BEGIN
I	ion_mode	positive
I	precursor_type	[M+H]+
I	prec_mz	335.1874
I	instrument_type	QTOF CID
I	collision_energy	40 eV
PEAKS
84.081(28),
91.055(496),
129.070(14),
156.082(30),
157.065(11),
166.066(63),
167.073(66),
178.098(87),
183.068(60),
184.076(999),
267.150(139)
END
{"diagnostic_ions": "91.055 = benzyl/tropylium", "formula": "C20H22N4O", "rdbe": "12", "smiles": "O=C(c1cccn1Cc1ccccc1)N1CCCC1Cn1cccn1", "name": "1-{[1-(1-benzyl-1H-pyrrole-2-carbonyl)pyrrolidin-2-yl]methyl}-1H-pyrazole"}
